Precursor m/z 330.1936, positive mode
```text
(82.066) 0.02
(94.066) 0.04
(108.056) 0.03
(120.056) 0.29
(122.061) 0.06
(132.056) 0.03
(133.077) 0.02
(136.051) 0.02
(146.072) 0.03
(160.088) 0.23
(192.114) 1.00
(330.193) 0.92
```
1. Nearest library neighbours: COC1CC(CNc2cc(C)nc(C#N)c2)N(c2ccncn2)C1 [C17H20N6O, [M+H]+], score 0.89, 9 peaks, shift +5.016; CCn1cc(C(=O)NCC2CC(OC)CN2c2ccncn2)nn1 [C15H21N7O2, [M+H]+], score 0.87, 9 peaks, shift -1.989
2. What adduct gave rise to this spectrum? [M+H]+
3. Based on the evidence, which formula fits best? C17H23N5O2
4. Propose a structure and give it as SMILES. COC1CC(CNCc2cc(C3CC3)no2)N(c2ccncn2)C1
5. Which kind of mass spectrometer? Bruker timsTOF Pro 2
6. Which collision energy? stepped 20/40/60 eV
7. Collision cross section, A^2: 177.0
